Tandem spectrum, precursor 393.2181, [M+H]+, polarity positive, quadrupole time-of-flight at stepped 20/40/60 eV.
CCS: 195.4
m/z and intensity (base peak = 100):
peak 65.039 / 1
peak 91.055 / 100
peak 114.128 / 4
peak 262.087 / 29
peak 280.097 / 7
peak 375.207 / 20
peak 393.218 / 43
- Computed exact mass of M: 392.2100
- What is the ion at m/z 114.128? C7H16N+
- Can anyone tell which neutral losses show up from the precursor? H2O (water) to 375.207
- Any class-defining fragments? 91.055 = benzyl/tropylium
- Identify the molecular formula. C24H28N2O3
- Which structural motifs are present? amide; alcohol; benzene ring; pyridine
- Annotated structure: CCC(CC)(CO)CNC(=O)c1cn(Cc2ccccc2)c2ccccc2c1=O
